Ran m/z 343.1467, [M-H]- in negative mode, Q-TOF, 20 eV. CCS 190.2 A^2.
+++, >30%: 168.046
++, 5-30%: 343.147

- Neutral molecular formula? C19H21FN2O3
- Can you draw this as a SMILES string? COc1cc(C(=O)NCc2ccc(NC(=O)C(C)C)cc2)ccc1F
